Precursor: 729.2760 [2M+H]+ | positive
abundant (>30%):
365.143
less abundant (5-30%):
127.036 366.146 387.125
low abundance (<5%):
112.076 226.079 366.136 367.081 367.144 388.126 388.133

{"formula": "C17H18F2N4O3", "groups": "amide; lactam; benzene ring; aryl fluoride", "smiles": "CCC1(c2nc(CC(=O)NCc3ccc(F)c(F)c3)no2)CCNC1=O", "name": "N-[(3,4-difluorophenyl)methyl]-2-[5-(3-ethyl-2-oxopyrrolidin-3-yl)-1,2,4-oxadiazol-3-yl]acetamide", "instrument": "Bruker timsTOF Pro 2", "collision_energy": "stepped 20/40/60 eV", "ccs": "244.1"}
